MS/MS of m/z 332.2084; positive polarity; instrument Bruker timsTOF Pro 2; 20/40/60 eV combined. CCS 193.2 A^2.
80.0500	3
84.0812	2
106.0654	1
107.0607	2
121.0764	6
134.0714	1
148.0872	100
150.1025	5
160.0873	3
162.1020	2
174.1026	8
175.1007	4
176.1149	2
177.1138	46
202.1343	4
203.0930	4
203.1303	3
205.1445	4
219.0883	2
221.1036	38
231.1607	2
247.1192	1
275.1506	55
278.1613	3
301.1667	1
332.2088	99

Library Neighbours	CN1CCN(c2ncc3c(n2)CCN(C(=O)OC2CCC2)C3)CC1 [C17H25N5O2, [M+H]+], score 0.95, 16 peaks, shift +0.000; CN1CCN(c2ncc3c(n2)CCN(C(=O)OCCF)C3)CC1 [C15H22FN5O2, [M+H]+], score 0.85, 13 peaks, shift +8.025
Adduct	[M+H]+
Candidate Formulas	C9H27ClFN9O (0.0 ppm), C17H25N5O2 (+0.9 ppm), C16H30ClN3O2 (-4.6 ppm), C11H27F2N5O4 (-6.0 ppm); 16 CHNOPSFCl formulas within 10 ppm
Formula	C17H25N5O2
Fragments	275.1506 C14H19N4O2+; 221.1036 C10H13N4O2+; 177.1138 C9H13N4+; 174.1026 C10H12N3+; 148.0872 C8H10N3+
Smiles	CN1CCN(c2ncc3c(n2)CCN(C(=O)OCC2CC2)C3)CC1
Name	cyclopropylmethyl 2-(4-methylpiperazin-1-yl)-5H,6H,7H,8H-pyrido[4,3-d]pyrimidine-6-carboxylate
